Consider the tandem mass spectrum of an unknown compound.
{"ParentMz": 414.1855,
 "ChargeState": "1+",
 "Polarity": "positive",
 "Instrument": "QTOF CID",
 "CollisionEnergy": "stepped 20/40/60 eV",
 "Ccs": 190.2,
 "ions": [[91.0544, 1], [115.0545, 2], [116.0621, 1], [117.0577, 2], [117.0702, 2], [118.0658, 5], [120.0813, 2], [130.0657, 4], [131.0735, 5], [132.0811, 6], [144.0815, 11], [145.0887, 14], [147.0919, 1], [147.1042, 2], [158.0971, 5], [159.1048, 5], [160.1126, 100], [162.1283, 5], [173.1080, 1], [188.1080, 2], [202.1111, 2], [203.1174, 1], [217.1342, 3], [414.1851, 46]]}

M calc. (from [M+H]+): 414.1855 - 1.0073 = 413.1782 Da
Considering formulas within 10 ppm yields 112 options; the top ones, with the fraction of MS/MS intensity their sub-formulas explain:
C22H25ClFN5 -0.1 ppm, 100%
C22H27N3O3S +2.2 ppm, 100%
C14H23N9O6 +2.6 ppm, 100%
No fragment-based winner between C22H27N3O3S and C14H23N9O6; C22H27N3O3S is assigned (+2.2 ppm, RDBE 11).
Major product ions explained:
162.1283 C11H16N+, loss of C11H12N2O3S
160.1126 C11H14N+, loss of C11H14N2O3S
145.0887 C10H11N+, loss of C12H17N2O3S
144.0815 C10H10N+, loss of C12H18N2O3S
132.0811 C9H10N+, loss of C13H18N2O3S
All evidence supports C22H27N3O3S with the connectivity c1cc(N(C)C)ccc1C1(C(=O)N2CCN(S(C)(=O)=O)c3ccccc3C2)CC1.
